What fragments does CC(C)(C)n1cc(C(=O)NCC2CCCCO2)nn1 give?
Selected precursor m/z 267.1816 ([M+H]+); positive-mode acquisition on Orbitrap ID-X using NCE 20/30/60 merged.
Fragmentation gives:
tall, 30-100%: 211.119 [C9H15N4O2+]
medium, 5-30%: 43.018 [C2H3O+]	57.070 [C4H9+]	79.054 [C6H7+]	81.070 [C6H9+]	96.019 [C3H2N3O+]	98.096 [C6H12N+]	99.080 [C6H11O+]	113.046 [C3H5N4O+]	127.123	138.091	267.182 [C13H23N4O2+]
